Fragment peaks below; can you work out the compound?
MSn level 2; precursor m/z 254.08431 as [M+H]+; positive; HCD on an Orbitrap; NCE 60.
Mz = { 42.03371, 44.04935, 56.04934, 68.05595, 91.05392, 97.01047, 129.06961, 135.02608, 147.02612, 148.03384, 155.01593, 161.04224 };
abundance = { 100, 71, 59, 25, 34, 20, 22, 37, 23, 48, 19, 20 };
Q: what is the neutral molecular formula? C12H15NO3S. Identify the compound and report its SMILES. O=C(O)c1cc2c(s1)CCOC21CCNCC1.
